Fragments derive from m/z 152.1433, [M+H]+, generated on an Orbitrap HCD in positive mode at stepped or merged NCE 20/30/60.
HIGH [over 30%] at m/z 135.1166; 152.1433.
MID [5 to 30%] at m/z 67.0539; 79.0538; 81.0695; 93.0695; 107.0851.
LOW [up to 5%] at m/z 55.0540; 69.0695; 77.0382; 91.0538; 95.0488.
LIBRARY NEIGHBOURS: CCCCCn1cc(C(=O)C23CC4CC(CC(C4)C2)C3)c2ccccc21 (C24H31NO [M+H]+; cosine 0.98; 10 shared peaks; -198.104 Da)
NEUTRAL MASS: 151.1361
FORMULA: C10H17N
FRAGMENTS: 135.1166 C10H15+, 107.0851 C8H11+, 93.0695 C7H9+, 81.0695 C6H9+, 79.0538 C6H7+
CLASS: Organonitrogen compounds / Amines
SMILES: NC12CC3CC(CC(C3)C1)C2
NAME: amantadine
